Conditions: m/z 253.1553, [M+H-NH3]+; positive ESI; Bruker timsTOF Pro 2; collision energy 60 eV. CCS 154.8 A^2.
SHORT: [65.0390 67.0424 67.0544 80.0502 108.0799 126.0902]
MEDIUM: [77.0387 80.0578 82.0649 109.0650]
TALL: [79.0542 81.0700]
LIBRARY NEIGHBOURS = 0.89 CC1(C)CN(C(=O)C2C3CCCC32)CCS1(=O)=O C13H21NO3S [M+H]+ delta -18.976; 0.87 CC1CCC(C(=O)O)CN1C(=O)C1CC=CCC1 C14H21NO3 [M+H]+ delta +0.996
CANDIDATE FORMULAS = C10H24FN3O4 (-1.9 ppm), C13H23N3O3 (+2.3 ppm), C8H24ClN7O (+5.5 ppm), C11H20FN7 (-6.9 ppm), C13H23F4N (-7.8 ppm); 8 CHNOPSFCl formulas within 10 ppm
FORMULA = C13H23N3O3
FRAGMENTS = 126.0902 C7H12NO+; 109.0650 C7H9O+; 82.0649 C5H8N+; 81.0700 C6H9+; 80.0502 C5H6N+; 79.0542 C6H7+; 77.0387 C6H5+; 65.0390 C5H5+
RDBE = 4
SMILES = NC(=O)C1CCCCC1NC(=O)NCC1CCCO1
NAME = 2-({[(oxolan-2-yl)methyl]carbamoyl}amino)cyclohexane-1-carboxamide
